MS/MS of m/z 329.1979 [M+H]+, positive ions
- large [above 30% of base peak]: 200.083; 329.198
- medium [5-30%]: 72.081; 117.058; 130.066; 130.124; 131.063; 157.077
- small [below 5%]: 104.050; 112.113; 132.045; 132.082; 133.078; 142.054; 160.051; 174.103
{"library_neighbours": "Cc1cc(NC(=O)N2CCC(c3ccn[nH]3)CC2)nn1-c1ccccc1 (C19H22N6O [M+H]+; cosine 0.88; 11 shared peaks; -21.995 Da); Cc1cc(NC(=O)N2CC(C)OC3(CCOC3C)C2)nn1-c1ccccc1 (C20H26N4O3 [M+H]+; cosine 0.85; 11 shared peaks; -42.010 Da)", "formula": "C18H24N4O2", "precursor_ion": "C18H25N4O2+", "fragments": "200.083 C11H10N3O+; 130.124 C7H16NO+; 72.081 C4H10N+", "smiles": "Cc1cc(NC(=O)N2CC(C)(C)OCC2C)nn1-c1ccccc1", "instrument": "Bruker timsTOF Pro 2", "collision_energy": "stepped 20/40/60 eV", "ccs": "186.2"}
